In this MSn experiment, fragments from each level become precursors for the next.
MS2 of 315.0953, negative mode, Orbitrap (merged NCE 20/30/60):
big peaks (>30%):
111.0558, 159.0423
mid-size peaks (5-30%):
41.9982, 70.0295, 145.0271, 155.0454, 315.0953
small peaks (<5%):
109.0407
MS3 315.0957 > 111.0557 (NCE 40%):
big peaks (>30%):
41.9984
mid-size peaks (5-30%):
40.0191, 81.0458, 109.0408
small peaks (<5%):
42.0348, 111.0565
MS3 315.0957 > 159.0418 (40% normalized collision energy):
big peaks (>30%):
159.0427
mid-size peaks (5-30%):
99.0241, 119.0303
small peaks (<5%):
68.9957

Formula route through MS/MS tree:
C14H14F3N2O3- -(C9H7F3O2)-> C5H7N2O-
C14H14F3N2O3- -(C6H8N2O3)-> C8H6F3-
- By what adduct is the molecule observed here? [M-H]-
- Molecular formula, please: C14H15F3N2O3
- Structural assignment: O=C(O)CC1C(=O)NCCN1Cc1cccc(C(F)(F)F)c1
